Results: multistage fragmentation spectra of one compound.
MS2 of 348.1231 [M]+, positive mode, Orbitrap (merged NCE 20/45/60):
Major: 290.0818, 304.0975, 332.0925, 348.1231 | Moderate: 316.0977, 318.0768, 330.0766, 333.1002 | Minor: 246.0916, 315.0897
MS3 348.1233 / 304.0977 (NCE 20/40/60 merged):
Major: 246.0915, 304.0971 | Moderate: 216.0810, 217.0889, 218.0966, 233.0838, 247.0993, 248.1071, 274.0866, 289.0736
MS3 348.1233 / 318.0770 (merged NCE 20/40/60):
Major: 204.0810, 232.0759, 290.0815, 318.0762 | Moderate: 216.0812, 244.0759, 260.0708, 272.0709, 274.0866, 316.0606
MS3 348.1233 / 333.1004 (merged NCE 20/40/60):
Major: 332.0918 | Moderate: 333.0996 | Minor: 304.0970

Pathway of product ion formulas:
C21H18NO4+, minus C2H4O gives C19H14NO3+
C21H18NO4+, minus C2H6 gives C19H12NO4+
C21H18NO4+, minus CH3 gives C20H15NO4+
Q: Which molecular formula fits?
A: C21H18NO4+
Q: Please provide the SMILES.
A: COc1ccc2c(c[n+](C)c3c4cc5c(cc4ccc23)OCO5)c1OC
Q: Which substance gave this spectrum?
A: chelerythrine
Q: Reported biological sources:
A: Sanguinaria canadensis, Eschscholzia californica, Chelidonium majus, Zanthoxylum nitidum and 39 more
